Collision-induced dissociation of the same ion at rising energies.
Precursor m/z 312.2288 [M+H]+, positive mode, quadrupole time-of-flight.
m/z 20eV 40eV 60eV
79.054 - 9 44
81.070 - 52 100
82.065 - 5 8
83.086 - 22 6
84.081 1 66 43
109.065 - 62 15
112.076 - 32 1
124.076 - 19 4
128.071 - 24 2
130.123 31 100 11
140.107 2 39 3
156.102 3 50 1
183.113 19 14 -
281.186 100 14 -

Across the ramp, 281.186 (C15H25N2O3+) is the base peak at the low end and 81.070 (C6H9+) at the high end.
FRAGMENTS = 281.186 C15H25N2O3+; 183.113 C9H15N2O2+; 156.102 C8H14NO2+; 140.107 C8H14NO+; 130.123 C7H16NO+; 128.071 C6H10NO2+; 124.076 C7H10NO+; 112.076 C6H10NO+
FORMULA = C16H29N3O3
SMILES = CCOCC1CCN(C(=O)NC2CCCCC2C(=O)NC)C1
